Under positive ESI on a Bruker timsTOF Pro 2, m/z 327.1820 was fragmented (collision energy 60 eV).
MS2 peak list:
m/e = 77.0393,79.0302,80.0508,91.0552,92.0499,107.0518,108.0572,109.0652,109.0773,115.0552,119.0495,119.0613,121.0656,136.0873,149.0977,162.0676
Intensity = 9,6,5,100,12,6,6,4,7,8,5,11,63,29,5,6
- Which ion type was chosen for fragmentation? [M+H]+
- Formulas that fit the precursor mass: C15H31FO2S2 (-0.7 ppm), C18H22N4O2 (+1.4 ppm), C14H30O6S (-4.9 ppm), C14H28ClFN2O3 (-7.7 ppm), C16H32Cl2O2 (-9.8 ppm); 34 CHNOPSFCl formulas within 10 ppm
- Formula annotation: C18H22N4O2
- Key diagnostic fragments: 77.0393 = phenyl
- Compute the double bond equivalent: 10
- Give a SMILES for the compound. COc1ccccc1C(C)(C)NC(=O)Nc1ccc(C2CC2)nn1
